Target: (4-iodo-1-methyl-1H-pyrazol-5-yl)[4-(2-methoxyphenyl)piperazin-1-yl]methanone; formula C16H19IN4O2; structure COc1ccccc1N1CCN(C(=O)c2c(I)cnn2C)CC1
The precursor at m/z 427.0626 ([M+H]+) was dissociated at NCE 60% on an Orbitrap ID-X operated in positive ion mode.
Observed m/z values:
-----
80.037=37 = C4H4N2+
108.032=35 = C5H4N2O+
120.044=26 = C7H6NO+
233.953=64 = C5H5IN3+
234.937=999 = C5H4IN2O+
252.947=202
277.979=24 = C7H9IN3O+
303.994=61 = C9H11IN3O+
-----
